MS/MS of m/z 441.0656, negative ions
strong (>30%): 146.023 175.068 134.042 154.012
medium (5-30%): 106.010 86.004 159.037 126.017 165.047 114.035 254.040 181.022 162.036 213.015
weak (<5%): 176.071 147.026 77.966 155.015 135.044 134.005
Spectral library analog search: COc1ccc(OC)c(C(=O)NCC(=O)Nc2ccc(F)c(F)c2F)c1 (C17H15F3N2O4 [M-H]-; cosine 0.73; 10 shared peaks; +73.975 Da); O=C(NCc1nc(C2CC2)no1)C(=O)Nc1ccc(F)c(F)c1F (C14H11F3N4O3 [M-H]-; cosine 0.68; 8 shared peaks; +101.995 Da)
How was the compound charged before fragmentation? [M-H]-
Determine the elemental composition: C18H14F4N4O3S
Deduce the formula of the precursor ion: C18H13F4N4O3S-
What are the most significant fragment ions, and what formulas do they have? 254.040 C10H9FN3O2S-, 181.022 C8H3F2N2O-, 175.068 C10H8FN2-, 165.047 C8H6FN2O-, 159.037 C9H4FN2-, 146.023 C6H3F3N-, 106.010 C6HFN-, 77.966 NO2S-
Proper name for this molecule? 2-[1-(4-fluorophenyl)-5-methyl-1H-pyrazole-4-sulfonamido]-N-(2,3,4-trifluorophenyl)acetamide
Q: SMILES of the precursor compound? Cc1c(S(=O)(=O)NCC(=O)Nc2ccc(F)c(F)c2F)cnn1-c1ccc(F)cc1
Instrument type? Bruker timsTOF Pro 2
Collision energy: 60 eV
Collision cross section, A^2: 188.3
